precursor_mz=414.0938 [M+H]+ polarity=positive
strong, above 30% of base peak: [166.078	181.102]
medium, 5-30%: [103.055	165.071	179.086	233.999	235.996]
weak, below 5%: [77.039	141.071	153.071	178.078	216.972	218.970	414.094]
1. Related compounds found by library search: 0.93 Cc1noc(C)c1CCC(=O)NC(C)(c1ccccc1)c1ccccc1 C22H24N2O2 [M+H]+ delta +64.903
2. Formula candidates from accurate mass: C12H20F4NO8P (+0.6 ppm), C11H25ClFN3O6S2 (+1.9 ppm), C22H20ClNO3S (+3.1 ppm), C10H14F3N9O4S (+5.7 ppm), C11H24FNO10S2 (+9.6 ppm); 220 CHNOPSFCl formulas within 10 ppm
3. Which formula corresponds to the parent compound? C22H20ClNO3S
4. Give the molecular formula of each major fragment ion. 233.999 C8H9ClNO3S+, 181.102 C14H13+, 103.055 C8H7+
5. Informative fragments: 77.039 = phenyl
6. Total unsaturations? 13
7. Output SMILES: CS(=O)(=O)c1ccc(Cl)c(C(=O)NC(Cc2ccccc2)c2ccccc2)c1
8. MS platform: Bruker timsTOF Pro 2
9. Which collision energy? stepped 20/40/60 eV
10. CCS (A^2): 195.8
